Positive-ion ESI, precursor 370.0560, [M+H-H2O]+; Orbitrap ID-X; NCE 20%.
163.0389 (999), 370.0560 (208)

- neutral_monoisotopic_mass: 387.0599
- Formula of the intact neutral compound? C19H17NO4S2
- Give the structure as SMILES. c12cccc(C(=O)NCC(O)(c3ccsc3)c3cccs3)c1OCCO2
